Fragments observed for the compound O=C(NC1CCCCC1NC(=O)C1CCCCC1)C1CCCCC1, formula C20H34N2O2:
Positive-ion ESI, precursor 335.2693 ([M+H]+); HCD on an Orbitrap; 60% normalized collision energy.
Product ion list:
tall (> 30 %):
55.0539 83.0851 98.0961 128.1067
medium (5–30 %):
56.0492 81.0695 207.1857 208.1697
